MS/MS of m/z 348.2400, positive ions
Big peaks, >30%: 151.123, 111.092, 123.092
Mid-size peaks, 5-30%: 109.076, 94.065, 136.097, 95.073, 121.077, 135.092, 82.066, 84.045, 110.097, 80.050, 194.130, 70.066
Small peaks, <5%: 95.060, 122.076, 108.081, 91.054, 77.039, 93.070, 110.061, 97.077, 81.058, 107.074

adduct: [M+H]+
neutral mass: 347.2321
candidate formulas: C18H29N5O2 (+1.7 ppm), C13H29F4N5O (+5.5 ppm), C13H27F2N9 (-8.7 ppm); 14 CHNOPSFCl formulas within 10 ppm
formula: C18H29N5O2
fragments: 151.123 C9H15N2+, 135.092 C8H11N2+, 123.092 C7H11N2+, 121.077 C7H9N2+, 111.092 C6H11N2+, 109.076 C6H9N2+, 95.073 C6H9N+, 94.065 C6H8N+
rdbe: 7
smiles: CCc1noc(CC)c1CNC(=O)NC(CC)c1c(C)nn(C)c1C
instrument: Bruker timsTOF Pro 2
collision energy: 60 eV
ccs: 178.2
